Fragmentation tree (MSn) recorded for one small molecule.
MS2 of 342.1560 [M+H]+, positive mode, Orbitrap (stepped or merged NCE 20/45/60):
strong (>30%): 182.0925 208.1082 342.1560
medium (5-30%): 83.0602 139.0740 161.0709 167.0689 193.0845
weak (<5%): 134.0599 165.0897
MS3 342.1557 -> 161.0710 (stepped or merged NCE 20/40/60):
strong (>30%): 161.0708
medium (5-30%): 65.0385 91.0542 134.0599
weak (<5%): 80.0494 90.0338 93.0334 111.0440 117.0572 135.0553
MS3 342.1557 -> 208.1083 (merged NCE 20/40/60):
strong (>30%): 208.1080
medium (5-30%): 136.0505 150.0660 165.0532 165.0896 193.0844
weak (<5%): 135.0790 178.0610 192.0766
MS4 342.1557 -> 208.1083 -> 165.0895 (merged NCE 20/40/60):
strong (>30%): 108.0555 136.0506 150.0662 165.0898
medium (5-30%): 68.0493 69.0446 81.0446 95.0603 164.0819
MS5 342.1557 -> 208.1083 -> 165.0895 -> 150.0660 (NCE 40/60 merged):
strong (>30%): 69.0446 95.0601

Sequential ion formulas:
C17H20N5O3+ -(C8H11N3O2)-> C9H9N2O+
C17H20N5O3+ -(C7H6N2O)-> C10H14N3O2+ -(C2H3O)-> C8H11N3O+ -(CH3)-> C7H8N3O+
Question: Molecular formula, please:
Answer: C17H19N5O3
Question: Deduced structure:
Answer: COc1cc(OC)nc(N2CCN(c3nc4ccccc4o3)CC2)n1
